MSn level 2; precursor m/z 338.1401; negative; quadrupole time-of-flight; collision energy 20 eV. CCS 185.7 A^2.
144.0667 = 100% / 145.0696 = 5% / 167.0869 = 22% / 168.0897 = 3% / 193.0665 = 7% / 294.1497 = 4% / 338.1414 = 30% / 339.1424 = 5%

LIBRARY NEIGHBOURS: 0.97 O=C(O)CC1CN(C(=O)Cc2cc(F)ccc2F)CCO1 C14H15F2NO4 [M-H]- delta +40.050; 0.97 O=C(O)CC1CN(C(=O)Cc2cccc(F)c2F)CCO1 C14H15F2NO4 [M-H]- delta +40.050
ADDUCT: [M-H]-
NEUTRAL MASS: 339.1471
FORMULA: C20H21NO4
FRAGMENTS: 294.1497 C19H20NO2-; 193.0665 C14H9O-; 167.0869 C13H11-; 144.0667 C6H10NO3-
SMILES: O=C(O)CC1CN(C(=O)Cc2ccc(-c3ccccc3)cc2)CCO1
NAME: 2-[4-(2-{[1,1'-biphenyl]-4-yl}acetyl)morpholin-2-yl]acetic acid
